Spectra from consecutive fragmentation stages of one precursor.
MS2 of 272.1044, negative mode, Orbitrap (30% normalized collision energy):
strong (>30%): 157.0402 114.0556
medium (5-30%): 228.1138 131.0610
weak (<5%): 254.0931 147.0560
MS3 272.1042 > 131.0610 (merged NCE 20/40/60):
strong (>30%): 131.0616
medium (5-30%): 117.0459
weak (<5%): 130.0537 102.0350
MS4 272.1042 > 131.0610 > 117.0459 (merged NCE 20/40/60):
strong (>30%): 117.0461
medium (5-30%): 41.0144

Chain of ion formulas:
C14H14N3O3- -(C6H7NO3)-> C8H7N2- -(CH2)-> C7H5N2-
{"adduct": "[M-H]-", "formula": "C14H15N3O3", "smiles": "N1(C(=O)Cc2[nH]nc3ccccc23)CCCC1C(=O)O"}
